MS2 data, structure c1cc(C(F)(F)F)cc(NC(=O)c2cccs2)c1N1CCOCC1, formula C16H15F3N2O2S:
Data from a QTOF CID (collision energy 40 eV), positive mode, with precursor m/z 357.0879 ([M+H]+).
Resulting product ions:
strong: m/z 110.990 [C5H3OS+]
medium: m/z 112.987
